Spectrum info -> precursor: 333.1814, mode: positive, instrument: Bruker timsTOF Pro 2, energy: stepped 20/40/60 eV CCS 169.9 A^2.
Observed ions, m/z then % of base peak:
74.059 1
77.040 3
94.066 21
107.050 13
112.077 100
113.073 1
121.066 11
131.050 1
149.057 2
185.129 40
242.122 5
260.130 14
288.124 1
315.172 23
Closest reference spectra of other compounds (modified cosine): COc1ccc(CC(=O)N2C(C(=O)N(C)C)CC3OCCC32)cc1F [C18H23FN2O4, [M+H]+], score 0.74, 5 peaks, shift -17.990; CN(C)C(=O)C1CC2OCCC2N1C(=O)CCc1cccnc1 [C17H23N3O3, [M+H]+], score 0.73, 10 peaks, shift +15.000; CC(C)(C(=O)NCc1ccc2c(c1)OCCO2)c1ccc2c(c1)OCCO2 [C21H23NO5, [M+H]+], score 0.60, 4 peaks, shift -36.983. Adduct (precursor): [M+H]+. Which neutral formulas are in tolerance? C18H24N2O4 (+1.6 ppm), C16H29O5P (-3.4 ppm), C18H25ClN4 (-8.0 ppm), C14H20N8O2 (+9.6 ppm); 34 CHNOPSFCl formulas within 10 ppm. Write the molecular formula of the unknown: C18H24N2O4. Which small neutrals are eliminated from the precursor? H2O (water) to 315.172. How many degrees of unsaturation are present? 8. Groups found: amide, phenol, benzene ring, pyrrolidine. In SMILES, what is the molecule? CN(C)C(=O)C1CC2OCCC2N1C(=O)CCc1ccccc1O.
